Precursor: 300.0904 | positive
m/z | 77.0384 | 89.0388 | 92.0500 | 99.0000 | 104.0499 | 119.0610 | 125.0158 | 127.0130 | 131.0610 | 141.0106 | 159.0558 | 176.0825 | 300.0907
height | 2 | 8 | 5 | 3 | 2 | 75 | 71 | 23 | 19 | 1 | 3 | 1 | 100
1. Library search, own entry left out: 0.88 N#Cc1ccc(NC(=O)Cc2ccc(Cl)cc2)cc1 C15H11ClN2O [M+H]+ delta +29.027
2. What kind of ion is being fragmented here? [M+H]+
3. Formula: C16H14ClN3O
4. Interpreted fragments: 131.0610 C8H7N2+, 125.0158 C7H6Cl+, 119.0610 C7H7N2+
5. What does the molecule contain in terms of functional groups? amide, benzene ring, imidazole, aryl chloride
6. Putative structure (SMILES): O=C(Cn1cnc2ccccc21)NCc1ccc(Cl)cc1
7. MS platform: Bruker timsTOF Pro 2
8. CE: stepped 20/40/60 eV
9. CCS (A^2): 175.2
